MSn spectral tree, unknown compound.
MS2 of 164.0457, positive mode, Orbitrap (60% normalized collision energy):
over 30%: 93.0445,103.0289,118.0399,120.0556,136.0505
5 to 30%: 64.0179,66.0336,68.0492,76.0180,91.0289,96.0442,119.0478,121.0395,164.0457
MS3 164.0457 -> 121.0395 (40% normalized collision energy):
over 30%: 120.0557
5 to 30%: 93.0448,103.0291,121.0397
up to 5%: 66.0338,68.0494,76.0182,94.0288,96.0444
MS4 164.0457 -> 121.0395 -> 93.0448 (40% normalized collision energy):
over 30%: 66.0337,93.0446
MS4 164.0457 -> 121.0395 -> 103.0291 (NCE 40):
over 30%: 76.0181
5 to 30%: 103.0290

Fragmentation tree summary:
C7H6N3O2+ -(CHNO)-> C6H5N2O+ -(CO)-> C5H5N2+
C7H6N3O2+ -(CHNO)-> C6H5N2O+ -(H2O)-> C6H3N2+
{"adduct": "[M+H]+", "formula": "C7H5N3O2", "name": "3H-IMIDAZO[4,5-B]PYRIDINE-6-CARBOXYLIC ACID", "smiles": "n1c[nH]c2cc(C(=O)O)cnc12"}
